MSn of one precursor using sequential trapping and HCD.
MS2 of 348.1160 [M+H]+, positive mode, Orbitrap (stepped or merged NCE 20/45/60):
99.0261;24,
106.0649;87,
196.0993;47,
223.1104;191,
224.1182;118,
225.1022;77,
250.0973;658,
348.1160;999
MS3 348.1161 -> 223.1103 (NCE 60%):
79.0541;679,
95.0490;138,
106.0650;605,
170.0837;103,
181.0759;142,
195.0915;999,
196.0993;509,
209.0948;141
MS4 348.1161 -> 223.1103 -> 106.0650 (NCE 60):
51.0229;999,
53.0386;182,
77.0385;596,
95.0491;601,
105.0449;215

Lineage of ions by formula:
C20H18N3OS+ -(C6H5OS)-> C14H13N3+ -(C7H5N2)-> C7H8N+
Best-fit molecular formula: C20H17N3OS
Putative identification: N-[4-(5-methyl-1H-benzimidazol-2-yl)phenyl]-2-(2-thienyl)acetamide
Q: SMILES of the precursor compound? Cc1ccc2nc(-c3ccc(NC(=O)Cc4cccs4)cc3)[nH]c2c1
